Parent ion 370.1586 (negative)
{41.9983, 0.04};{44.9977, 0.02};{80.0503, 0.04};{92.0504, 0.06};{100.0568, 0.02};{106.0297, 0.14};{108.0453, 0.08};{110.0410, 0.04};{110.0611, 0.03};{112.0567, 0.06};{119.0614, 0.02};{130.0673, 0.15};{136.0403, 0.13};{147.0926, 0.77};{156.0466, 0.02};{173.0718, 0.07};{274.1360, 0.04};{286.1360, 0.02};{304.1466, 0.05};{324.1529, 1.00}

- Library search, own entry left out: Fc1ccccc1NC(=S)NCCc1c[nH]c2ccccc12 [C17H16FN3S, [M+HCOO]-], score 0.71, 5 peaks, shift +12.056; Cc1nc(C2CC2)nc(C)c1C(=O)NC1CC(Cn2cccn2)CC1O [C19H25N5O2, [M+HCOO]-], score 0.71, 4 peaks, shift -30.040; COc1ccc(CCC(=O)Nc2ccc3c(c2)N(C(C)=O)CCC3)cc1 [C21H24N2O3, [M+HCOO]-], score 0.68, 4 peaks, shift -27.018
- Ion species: [M+HCOO]-
- Which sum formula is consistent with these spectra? C16H21F2N3O2
- Composition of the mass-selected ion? C17H22F2N3O4-
- Functional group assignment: alcohol; urea; pyridine; piperidine
- Report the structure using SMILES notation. O=C(Nc1cnc2c(c1)CCCC2)N1CCC(F)(F)C(CO)C1
- Instrument: Orbitrap ID-X, MSn scans merged into one pseudo-MS2
- Which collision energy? merged NCE 15/20/40/60
